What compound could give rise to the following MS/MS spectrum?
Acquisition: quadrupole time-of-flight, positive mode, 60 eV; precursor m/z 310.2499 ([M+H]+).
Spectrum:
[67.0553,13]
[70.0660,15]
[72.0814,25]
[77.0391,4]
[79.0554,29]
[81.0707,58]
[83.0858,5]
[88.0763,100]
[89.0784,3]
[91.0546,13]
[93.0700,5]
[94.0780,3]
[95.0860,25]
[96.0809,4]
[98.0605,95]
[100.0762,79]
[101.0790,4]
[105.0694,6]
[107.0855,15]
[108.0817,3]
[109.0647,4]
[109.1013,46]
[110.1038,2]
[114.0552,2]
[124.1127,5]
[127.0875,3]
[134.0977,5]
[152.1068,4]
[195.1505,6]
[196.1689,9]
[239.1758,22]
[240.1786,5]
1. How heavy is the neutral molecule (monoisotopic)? 309.2416
2. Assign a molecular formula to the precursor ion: C17H32N3O2+
3. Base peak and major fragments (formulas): 109.1013 C8H13+, 100.0762 C5H10NO+, 98.0605 C5H8NO+, 95.0860 C7H11+, 88.0763 C4H10NO+, 81.0707 C6H9+, 79.0554 C6H7+, 72.0814 C4H10N+
4. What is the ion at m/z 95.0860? C7H11+
5. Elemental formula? C17H31N3O2
6. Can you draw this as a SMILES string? CN(C(=O)NCC1(CN2CCOCC2)CCCCC1)C1CC1
